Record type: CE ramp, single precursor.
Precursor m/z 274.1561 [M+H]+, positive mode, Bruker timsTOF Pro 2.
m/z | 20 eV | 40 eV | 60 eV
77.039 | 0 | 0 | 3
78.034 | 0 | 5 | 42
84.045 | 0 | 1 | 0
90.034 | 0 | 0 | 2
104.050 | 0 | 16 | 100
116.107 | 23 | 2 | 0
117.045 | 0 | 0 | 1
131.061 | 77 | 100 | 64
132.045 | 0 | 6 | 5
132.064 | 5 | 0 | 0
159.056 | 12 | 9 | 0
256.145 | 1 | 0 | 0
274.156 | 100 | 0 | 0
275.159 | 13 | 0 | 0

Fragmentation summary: 159.056 C9H7N2O+; 131.061 C8H7N2+; 116.107 C6H14NO+; 78.034 C5H4N+
Which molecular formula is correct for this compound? C15H19N3O2
What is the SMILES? c1nn2ccccc2c1CC(=O)N1CCCOC(C)C1
